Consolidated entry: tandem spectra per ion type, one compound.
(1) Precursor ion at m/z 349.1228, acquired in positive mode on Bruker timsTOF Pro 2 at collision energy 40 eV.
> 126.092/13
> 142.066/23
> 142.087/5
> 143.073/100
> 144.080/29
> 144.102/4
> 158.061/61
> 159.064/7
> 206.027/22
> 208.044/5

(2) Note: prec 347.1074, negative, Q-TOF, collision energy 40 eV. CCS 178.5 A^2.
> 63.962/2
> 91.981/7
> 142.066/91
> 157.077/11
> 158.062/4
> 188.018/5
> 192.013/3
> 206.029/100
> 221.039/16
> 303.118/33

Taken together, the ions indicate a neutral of 348.1155 from 349.1228 as [M+H]+, 348.1147 from 347.1074 as [M-H]-.
Provide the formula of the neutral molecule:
C17H20N2O4S
Peak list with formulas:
from the [M-H]- precursor, 303.118 C16H19N2O2S-, 221.039 C10H9N2O2S-, 206.029 C10H8NO2S-, 142.066 C10H8N-, 91.981 CH2NO2S-
Assigned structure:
CCC1C(C(=O)O)CCN1S(=O)(=O)c1c(C)ccc2ncccc12
